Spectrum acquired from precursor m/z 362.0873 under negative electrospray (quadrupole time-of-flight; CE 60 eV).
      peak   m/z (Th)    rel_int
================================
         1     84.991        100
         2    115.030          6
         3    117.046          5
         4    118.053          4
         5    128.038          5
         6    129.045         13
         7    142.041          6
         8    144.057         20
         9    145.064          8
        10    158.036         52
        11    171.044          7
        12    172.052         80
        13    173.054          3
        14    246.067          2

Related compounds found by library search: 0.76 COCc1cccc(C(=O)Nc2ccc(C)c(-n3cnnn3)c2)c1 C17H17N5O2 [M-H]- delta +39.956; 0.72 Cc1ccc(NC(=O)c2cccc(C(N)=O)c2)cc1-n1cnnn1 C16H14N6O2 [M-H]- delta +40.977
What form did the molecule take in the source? [M-H]-
Best-fit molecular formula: C16H12F3N5O2
Library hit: N-[2-methyl-5-(1H-1,2,3,4-tetrazol-1-yl)phenyl]-4-(trifluoromethoxy)benzamide
Putative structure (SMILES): Cc1ccc(-n2cnnn2)cc1NC(=O)c1ccc(OC(F)(F)F)cc1
